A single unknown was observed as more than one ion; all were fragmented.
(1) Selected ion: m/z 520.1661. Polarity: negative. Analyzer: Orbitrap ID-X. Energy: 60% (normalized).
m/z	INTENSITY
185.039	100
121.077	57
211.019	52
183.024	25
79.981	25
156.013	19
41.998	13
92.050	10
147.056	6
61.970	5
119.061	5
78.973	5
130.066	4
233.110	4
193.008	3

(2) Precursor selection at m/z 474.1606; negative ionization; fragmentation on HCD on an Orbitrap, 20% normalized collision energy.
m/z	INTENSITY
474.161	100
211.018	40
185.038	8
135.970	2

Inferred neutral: 475.1679 from 520.1661 as [M+HCOO]-; 475.1679 from 474.1606 as [M-H]-
Assigned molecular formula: C25H25N5O3S
Q: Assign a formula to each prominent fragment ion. from the [M-H]- precursor, 211.018 C8H7N2O3S-; 185.038 C7H9N2O2S-
Please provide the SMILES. NS(=O)(=O)c1cccc(CNC(=O)NCc2cn(Cc3ccccc3)nc2-c2ccccc2)c1
